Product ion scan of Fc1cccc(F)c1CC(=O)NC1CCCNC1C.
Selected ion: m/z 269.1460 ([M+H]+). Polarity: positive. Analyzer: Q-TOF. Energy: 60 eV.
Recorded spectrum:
- MAJOR: 127.036; 98.097
- MODERATE: 82.065; 83.073; 101.020; 70.065; 79.055; 107.030; 81.070; 96.081
- MINOR: 77.039
Collision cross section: 159.6
